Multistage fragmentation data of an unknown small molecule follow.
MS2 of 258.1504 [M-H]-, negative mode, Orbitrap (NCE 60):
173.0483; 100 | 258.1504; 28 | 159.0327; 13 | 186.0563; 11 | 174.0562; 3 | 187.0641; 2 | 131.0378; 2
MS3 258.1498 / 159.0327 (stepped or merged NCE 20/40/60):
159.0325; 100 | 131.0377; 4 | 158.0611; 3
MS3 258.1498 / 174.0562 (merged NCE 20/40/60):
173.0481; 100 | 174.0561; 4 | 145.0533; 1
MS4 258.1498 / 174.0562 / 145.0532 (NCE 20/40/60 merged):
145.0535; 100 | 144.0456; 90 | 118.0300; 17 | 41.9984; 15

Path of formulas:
C16H20NO2-, minus C7H15 gives C9H5NO2-
C16H20NO2-, minus C6H12 gives C10H8NO2-, minus CHO gives C9H7NO-
What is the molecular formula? C16H21NO2. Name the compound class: Organoheterocyclic compounds > Quinolines and derivatives. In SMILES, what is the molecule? CCCCCCCc1[nH]c2ccccc2c(=O)c1O. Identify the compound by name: 2-HEPTYL-3-HYDROXY-4-QUINOLONE. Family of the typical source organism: Pseudomonadaceae.
